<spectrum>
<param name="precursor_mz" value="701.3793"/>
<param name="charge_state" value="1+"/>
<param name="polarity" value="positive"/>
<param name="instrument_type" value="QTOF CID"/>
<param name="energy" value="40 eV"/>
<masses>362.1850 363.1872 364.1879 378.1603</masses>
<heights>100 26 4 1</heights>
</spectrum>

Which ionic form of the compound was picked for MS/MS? [2M+Na]+. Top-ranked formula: C20H25N3O2. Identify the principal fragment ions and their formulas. 362.1850 C20H25N3NaO2+. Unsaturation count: 10.
